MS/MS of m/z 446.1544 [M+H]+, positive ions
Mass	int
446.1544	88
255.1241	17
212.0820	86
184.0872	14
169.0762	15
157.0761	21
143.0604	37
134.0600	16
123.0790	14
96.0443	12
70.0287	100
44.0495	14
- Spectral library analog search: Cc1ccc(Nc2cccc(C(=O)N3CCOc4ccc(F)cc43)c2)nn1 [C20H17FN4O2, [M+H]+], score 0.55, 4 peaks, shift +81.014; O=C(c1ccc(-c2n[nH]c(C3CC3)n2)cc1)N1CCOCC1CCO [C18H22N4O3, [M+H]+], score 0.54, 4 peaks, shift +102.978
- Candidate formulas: C20H18F3N7O2 (-0.6 ppm), C14H24Cl2F3N9 (-2.8 ppm), C14H28F4NO8P (-3.9 ppm), C21H29ClFNO4S (-4.2 ppm), C21H27F3NO2PS (+4.3 ppm); 116 CHNOPSFCl formulas within 5 ppm
- What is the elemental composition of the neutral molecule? C20H18F3N7O2
- what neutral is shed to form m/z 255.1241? C6H4F3N3O
- Output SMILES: CNCc1cc(Oc2ccc3c(ccn3C(=O)Nc3cc(C(F)(F)F)n(C)n3)c2)ncn1
- Molecule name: Acrizanib
- Instrument: Orbitrap ID-X
- Energy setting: NCE 15/20/45/60 merged
